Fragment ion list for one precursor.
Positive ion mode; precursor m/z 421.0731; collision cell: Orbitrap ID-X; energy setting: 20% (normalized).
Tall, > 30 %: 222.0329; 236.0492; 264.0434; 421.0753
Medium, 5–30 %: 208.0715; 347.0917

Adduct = [M+H]+
Formula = C18H17ClN4O4S
Smiles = COc1ccc(Cl)cc1NC(=O)CSc1ccnc2c1c(=O)n(C)c(=O)n2C
